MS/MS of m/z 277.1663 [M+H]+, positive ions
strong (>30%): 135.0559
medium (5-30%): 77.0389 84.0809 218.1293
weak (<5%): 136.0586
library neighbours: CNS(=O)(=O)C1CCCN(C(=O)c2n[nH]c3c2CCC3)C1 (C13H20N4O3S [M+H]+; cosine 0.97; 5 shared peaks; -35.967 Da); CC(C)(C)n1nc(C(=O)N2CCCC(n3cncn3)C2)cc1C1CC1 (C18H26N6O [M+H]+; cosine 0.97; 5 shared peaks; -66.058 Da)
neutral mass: 276.1586
formula: C14H20N4O2
rdbe: 7
smiles: C1CCCN(C(=O)c2cc(C3CC3)[nH]n2)C1CC(N)=O
instrument: Bruker timsTOF Pro 2
collision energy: 40 eV
ccs: 166.1
